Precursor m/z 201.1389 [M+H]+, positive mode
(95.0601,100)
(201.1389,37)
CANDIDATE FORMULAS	C13H16N2 (+1.4 ppm), C10H17FN2O (-4.3 ppm)
FORMULA	C13H16N2
FRAGMENTS	95.0601 C5H7N2+
GROUPS	benzene ring, imidazole
SMILES	Cc1cccc(C(C)c2cnc[nH]2)c1C
NAME	4-[(1S)-1-(2,3-dimethylphenyl)ethyl]-1H-imidazole
INSTRUMENT	Orbitrap ID-X
COLLISION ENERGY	20% (normalized)
